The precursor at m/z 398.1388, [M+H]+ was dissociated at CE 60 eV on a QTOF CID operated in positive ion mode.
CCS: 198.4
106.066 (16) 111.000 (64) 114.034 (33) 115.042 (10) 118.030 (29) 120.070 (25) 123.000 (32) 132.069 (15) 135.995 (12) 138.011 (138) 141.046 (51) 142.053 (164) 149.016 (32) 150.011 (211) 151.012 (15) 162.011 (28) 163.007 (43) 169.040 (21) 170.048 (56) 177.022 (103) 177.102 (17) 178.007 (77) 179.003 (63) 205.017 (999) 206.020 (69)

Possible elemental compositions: C16H21FN5O4P (0.0 ppm), C14H24FN3O7S (-0.9 ppm), C20H20ClN5O2 (+2.4 ppm), C19H21F2NO6 (-5.5 ppm), C26H17F2NO (+9.3 ppm); 135 CHNOPSFCl formulas within 10 ppm
Elemental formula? C20H20ClN5O2
Which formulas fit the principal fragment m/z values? 205.017 C10H6ClN2O+; 177.022 C9H6ClN2+; 142.053 C9H6N2+; 141.046 C9H5N2+; 114.034 C8H4N+; 111.000 C6H4Cl+
Q: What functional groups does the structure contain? amide, benzene ring, pyridine, morpholine, pyrazole, aryl chloride
Propose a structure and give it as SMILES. O=C(NCc1cccc(N2CCOCC2)n1)c1cnn(-c2ccccc2Cl)c1
